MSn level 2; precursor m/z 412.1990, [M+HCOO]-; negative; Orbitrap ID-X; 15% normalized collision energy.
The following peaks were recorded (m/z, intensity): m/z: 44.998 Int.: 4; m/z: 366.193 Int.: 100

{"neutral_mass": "367.2008", "candidate_formulas": "C20H25N5O2 (-0.1 ppm), C12H29N7O4S (+1.7 ppm), C15H26ClN9 (+2.3 ppm), C17H26FN5O3 (-3.2 ppm); 17 CHNOPSFCl formulas within 5 ppm", "formula": "C20H25N5O2", "smiles": "CCn1cnnc1C1CCN(C(=O)Cc2c[nH]c3ccc(OC)cc23)CC1"}
